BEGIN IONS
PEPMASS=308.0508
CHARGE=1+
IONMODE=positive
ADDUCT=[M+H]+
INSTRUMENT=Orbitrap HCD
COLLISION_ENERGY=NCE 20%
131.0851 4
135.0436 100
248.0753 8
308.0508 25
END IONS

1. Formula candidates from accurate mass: C15H14ClNO2S (+0.5 ppm), C12H9N3O7 (-1.7 ppm), C11H4F3N7O (+1.9 ppm); 33 CHNOPSFCl formulas within 5 ppm
2. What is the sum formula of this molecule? C15H14ClNO2S
3. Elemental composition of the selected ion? C15H15ClNO2S+
4. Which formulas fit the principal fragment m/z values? 135.0436 C8H7O2+
5. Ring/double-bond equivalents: 9
6. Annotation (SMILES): c12sc(Cl)cc1CN(C(=O)c1ccc(OC)cc1)CC2
